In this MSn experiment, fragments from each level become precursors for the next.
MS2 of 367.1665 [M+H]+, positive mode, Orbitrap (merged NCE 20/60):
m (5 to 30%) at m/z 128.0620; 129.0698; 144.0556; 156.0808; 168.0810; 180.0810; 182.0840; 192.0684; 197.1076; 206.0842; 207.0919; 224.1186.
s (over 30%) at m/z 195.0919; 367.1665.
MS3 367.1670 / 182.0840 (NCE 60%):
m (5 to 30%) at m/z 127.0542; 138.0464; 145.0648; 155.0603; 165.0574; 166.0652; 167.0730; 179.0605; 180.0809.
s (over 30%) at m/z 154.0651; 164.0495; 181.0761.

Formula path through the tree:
C22H19N6+, minus C10H9N4 gives C12H10N2+
Formula	C22H18N6
Smiles	n1ccc(Nc2c(C)cc(C=CC#N)cc2C)nc1Nc1ccc(C#N)cc1
Name	Rilpivirine
